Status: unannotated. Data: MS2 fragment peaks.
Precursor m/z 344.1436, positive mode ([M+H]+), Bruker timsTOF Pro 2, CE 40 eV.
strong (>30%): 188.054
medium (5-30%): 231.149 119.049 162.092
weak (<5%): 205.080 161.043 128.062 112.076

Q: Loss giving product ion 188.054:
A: C7H12N2O2
Q: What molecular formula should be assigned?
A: C18H21N3O2S
Q: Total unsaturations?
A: 10
Q: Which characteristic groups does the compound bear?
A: amide, lactam, benzene ring, thiazole
Q: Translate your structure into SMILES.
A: Cc1ncsc1-c1ccc(CNC(=O)C2(C)CCC(=O)NC2)cc1
